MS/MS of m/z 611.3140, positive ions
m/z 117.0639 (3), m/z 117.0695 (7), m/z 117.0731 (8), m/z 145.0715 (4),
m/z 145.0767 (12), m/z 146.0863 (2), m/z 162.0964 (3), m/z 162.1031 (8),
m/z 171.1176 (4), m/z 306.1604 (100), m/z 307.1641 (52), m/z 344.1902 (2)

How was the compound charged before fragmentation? [2M+H]+
Provide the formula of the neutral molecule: C19H19N3O
Ion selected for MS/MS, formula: C38H39N6O2+
What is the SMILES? O=C(NCCc1c[nH]c2ncccc12)C1CCc2ccccc21
Which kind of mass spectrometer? Bruker timsTOF Pro 2
Collision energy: stepped 20/40/60 eV
CCS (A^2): 236.7
